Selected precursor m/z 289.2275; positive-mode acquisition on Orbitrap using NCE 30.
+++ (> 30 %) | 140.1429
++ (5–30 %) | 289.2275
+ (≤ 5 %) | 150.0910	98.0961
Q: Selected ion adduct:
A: [M+H]+
Q: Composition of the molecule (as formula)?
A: C18H28N2O
Q: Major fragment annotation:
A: 140.1429 C9H18N+
Q: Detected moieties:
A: amide; tertiary amine; benzene ring; piperidine
Q: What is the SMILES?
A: CCCCN1CCCCC1C(=O)Nc1c(C)cccc1C
Q: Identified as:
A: Levobupivacaine
